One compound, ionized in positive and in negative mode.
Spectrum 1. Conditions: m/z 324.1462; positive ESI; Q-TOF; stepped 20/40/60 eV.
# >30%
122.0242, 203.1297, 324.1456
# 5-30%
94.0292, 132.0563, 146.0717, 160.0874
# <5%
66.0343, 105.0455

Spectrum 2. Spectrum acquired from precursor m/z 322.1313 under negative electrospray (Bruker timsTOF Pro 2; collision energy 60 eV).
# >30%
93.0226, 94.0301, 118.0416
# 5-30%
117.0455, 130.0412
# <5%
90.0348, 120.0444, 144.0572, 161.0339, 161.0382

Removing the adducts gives 323.1389 from 324.1462 as [M+H]+; 323.1386 from 322.1313 as [M-H]-.
Which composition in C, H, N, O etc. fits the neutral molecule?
C17H17N5O2
Fragment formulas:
from the [M+H]+ precursor, 203.1297 C11H15N4+, 160.0874 C9H10N3+, 132.0563 C7H6N3+, 122.0242 C6H4NO2+, 94.0292 C5H4NO+
Structure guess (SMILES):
N#Cc1cccnc1N1CCCN(C(=O)c2ccc(O)nc2)CC1
